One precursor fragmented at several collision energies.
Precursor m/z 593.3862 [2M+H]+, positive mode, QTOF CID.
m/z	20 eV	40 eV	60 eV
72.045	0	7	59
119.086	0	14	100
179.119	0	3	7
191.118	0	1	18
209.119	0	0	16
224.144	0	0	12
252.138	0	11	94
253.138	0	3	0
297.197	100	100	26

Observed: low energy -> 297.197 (C19H25N2O+) base peak; high energy -> 119.086 (C9H11+) base peak.
Question: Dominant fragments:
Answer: 297.197 C19H25N2O+, 252.138 C17H18NO+, 224.144 C16H18N+, 209.119 C15H15N+, 191.118 C11H15N2O+, 119.086 C9H11+, 72.045 C3H6NO+
Question: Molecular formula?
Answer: C19H24N2O
Question: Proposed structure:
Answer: CN(C)C(=O)c1ccc(C)c(NCCc2ccc(C)cc2)c1
